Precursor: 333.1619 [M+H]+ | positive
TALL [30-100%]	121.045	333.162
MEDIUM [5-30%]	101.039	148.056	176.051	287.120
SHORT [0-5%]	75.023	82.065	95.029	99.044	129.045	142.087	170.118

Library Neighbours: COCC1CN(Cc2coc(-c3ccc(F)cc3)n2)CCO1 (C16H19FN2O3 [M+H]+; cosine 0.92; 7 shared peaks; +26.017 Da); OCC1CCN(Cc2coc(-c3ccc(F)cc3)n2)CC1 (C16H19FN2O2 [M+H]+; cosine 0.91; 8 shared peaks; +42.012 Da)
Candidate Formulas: C18H21FN2O3 (+3.0 ppm), C14H25F4O2P (+5.4 ppm), C13H19F3N6O (-7.9 ppm); 53 CHNOPSFCl formulas within 10 ppm
Formula: C18H21FN2O3
Smiles: CCOC(=O)C1CCN(Cc2coc(-c3ccc(F)cc3)n2)CC1
Instrument: Bruker timsTOF Pro 2
Collision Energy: 20/40/60 eV combined
Ccs: 182.4
